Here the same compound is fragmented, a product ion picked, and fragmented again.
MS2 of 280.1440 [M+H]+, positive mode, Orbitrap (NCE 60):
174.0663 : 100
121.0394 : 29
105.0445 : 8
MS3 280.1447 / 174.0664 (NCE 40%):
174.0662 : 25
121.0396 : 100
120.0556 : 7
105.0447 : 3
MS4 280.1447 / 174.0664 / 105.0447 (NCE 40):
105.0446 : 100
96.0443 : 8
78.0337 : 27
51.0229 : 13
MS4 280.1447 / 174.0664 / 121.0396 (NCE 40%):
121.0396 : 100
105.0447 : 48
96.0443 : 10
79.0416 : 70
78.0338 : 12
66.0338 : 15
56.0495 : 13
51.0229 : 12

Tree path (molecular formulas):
C17H18N3O+, minus C8H10 gives C9H8N3O+, minus C3H3NO gives C6H5N2+
C17H18N3O+, minus C8H10 gives C9H8N3O+, minus C3H3N gives C6H5N2O+
Q: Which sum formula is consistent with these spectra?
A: C17H17N3O
Q: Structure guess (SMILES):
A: c1ccc(-c2noc(C(CC)Cc3ccccc3)n2)cn1
